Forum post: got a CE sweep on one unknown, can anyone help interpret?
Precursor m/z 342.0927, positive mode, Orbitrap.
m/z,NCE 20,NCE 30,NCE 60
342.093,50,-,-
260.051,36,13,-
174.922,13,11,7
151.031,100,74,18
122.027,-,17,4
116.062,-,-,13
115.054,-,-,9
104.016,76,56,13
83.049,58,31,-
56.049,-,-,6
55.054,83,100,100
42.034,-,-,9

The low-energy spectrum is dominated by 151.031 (C9H8Cl+), the high-energy spectrum by 55.054 (C4H7+).
Which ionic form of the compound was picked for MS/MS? [M+H]+. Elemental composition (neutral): C16H20ClNO3S. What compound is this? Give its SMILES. O=C(C1CCC1)N1CCC(c2ccccc2Cl)S(=O)(=O)CC1.
